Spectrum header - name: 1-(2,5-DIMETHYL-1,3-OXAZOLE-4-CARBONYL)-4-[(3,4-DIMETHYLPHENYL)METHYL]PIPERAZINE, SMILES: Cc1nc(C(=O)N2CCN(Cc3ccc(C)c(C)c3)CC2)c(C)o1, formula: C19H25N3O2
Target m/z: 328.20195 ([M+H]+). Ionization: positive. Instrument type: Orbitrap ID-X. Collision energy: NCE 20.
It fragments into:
# mz,int,ion
119.08540,100,C9H11+
208.10817,13,C10H14N3O2+
210.12386,8,C10H16N3O2+
328.20212,40,C19H26N3O2+
